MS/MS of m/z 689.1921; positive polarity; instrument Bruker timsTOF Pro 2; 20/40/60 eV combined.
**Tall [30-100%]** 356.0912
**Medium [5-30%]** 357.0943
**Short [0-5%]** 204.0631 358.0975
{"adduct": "[2M+Na]+", "formula": "C17H16FNO5", "groups": "carboxylic acid; amide; methoxy; benzene ring; aryl fluoride", "smiles": "COc1cc(OC)cc(C(=O)NC(C(=O)O)c2ccccc2F)c1"}
